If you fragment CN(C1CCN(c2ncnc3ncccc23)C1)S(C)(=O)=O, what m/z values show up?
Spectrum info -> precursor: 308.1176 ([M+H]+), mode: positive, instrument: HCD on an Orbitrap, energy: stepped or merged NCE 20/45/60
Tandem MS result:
TALL, >30% at m/z 160.074,308.118.
MEDIUM, 5-30% at m/z 70.065,131.048,159.066,171.066,173.082.
SHORT, <5% at m/z 84.081,159.079,186.090,228.124.
